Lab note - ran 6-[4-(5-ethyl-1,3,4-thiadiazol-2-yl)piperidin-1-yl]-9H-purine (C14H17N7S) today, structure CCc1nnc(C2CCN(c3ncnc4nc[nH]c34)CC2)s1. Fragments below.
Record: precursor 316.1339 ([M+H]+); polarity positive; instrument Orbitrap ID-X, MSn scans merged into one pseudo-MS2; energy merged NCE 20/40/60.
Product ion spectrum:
<mz_array>93.0572 114.0371 119.0351 126.0371 136.0617 148.0617 155.0636 174.0776 181.0794 200.0931 202.1088 229.1198 316.1338</mz_array>
<intensity_array>27 24 41 21 25 233 97 35 120 84 55 65 1000</intensity_array>
<annotation>"" "" "C5H3N4+" "C6H8NS+" "C5H6N5+" "C6H6N5+" "C7H11N2S+" "C8H8N5+" "C9H13N2S+" "C10H10N5+" "C10H12N5+" "" "C14H18N7S+"</annotation>
